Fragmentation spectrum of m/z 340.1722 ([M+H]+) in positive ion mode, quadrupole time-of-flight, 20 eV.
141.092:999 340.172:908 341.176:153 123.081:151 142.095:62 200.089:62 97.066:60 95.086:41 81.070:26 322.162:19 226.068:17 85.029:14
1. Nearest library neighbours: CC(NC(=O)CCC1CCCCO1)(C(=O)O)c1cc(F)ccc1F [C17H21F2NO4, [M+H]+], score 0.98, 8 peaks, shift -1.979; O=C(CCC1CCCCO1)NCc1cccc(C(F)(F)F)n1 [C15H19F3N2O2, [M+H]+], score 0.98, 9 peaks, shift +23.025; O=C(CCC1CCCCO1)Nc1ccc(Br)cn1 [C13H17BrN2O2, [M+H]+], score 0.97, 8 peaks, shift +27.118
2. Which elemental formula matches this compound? C18H23F2NO3
3. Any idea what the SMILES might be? O=C(CCC1CCCCO1)N1CCCc2cc(OC(F)F)ccc21
4. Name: 1-[6-(difluoromethoxy)-1,2,3,4-tetrahydroquinolin-1-yl]-3-(oxan-2-yl)propan-1-one
